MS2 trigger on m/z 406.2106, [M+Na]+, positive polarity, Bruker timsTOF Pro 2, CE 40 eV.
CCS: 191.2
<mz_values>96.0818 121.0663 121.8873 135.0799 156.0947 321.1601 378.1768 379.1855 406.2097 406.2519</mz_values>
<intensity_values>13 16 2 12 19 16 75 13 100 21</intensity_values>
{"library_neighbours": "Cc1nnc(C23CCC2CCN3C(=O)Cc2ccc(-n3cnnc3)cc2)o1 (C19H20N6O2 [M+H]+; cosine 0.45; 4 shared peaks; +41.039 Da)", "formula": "C22H29N3O3", "precursor_ion": "C22H29N3NaO3+", "fragments": "378.1768 C20H25N3NaO3+, 321.1601 C20H21N2O2+, 121.0663 C8H9O+", "groups": "amide; methoxy; benzene ring; pyrrolidine", "smiles": "COc1ccc(CCCC(=O)N2CCC3CCC32c2nnc(C(C)C)o2)cc1"}
